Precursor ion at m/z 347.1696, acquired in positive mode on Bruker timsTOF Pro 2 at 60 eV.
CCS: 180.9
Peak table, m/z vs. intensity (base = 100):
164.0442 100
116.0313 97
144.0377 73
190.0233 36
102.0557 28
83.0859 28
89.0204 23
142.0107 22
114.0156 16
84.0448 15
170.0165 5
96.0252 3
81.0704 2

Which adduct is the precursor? [M+H]+. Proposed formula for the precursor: C15H22F3N4O2+. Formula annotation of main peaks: 190.0233 C6H3F3N3O+; 164.0442 C5H5F3N3+; 102.0557 C4H8NO2+. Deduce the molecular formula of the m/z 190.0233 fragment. C6H3F3N3O+. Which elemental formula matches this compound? C15H21F3N4O2. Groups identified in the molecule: alcohol, urea, trifluoromethyl. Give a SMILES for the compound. CC(O)CN(C(=O)Nc1ccc(C(F)(F)F)nn1)C1CCCCC1.
